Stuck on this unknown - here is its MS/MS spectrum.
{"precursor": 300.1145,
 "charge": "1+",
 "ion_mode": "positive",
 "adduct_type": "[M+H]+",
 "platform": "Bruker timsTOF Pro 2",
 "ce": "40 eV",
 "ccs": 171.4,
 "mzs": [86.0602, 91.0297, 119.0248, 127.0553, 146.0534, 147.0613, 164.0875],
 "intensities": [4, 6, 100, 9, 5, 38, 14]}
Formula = C16H14FN3O2
Smiles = c1c(C(=O)N2CC(O)CC2c2ccc(F)cc2)c[nH]c1C#N
